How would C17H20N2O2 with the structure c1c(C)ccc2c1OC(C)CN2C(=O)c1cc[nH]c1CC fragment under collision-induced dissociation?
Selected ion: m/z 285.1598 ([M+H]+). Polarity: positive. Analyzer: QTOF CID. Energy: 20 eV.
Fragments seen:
strong (>30%): 122.0607 162.0920 164.1075 285.1601
medium (5-30%): 190.0870
